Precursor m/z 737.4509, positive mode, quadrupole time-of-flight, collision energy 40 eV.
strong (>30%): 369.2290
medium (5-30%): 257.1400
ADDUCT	[2M+H]+
NEUTRAL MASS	368.2212
FORMULA	C21H28N4O2
FRAGMENTS	369.2290 C21H29N4O2+, 257.1400 C14H17N4O+
RDBE	10
SMILES	CC(C)C(C)CC(=O)N1CC2CCCC2(c2nc(-c3cccnc3)no2)C1
